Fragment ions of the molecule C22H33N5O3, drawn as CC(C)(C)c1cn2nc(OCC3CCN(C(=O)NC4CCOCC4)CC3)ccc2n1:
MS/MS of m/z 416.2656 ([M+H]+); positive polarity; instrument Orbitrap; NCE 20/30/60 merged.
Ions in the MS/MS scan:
mass/charge: 192.1131 98.0961 416.2656 225.1599 329.0782 177.0895 136.0503
norm. int.: 1.000 0.963 0.312 0.108 0.039 0.039 0.031
ion: [C10H14N3O+] [C6H12N+] [C22H34N5O3+] [C12H21N2O2+] - [C9H11N3O+] [C6H6N3O+]
